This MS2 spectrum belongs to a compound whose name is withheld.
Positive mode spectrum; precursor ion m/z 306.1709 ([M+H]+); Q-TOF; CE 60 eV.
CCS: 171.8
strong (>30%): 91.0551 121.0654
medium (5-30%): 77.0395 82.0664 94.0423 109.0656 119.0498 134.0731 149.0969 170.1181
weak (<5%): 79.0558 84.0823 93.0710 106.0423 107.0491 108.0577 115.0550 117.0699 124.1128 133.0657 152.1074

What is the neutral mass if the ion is [M+H]+? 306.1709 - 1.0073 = 305.1636 Da.
Got 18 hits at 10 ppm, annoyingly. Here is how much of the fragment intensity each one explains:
C10H23N7O2S +0.8 ppm, 94%
C17H23NO4 +3.0 ppm, 99%
C15H20FN5O -5.1 ppm, 99%
C11H24N5O3P +6.4 ppm, 94%
C10H20FN7O3 +8.1 ppm, 94%
Tied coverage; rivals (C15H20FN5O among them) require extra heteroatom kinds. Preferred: C17H23NO4, +3.0 ppm, RDBE 7.
Subformula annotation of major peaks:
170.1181 C9H16NO2+, loss of C8H8O2
149.0969 C10H13O+, loss of C7H11NO3
121.0654 C8H9O+, loss of C9H15NO3
109.0656 C7H9O+, loss of C10H15NO3
91.0551 C7H7+, loss of C10H17NO4
Fragments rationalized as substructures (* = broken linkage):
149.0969 *C(C)(C)c1ccc(OC)cc1
109.0656 *c1ccc(OC)cc1
These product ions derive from COc1ccc(C(C)(C)C(=O)N2CCC(C(=O)O)CC2)cc1, molecular formula C17H23NO4.
